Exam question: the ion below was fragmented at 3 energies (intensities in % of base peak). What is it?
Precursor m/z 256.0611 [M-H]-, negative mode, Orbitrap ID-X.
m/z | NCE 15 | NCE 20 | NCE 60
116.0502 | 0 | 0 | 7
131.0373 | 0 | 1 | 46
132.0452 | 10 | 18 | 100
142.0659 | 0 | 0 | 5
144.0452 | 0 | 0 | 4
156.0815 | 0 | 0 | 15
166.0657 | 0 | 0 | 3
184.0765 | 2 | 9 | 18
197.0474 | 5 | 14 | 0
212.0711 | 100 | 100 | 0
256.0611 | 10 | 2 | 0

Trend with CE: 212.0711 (C13H10NO2-) dominant early, 132.0452 (C8H6NO-) dominant late.
MolecularFormula: C14H11NO4
Structure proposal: C1C(=O)N(Cc2ccoc2C(=O)O)c2ccccc21
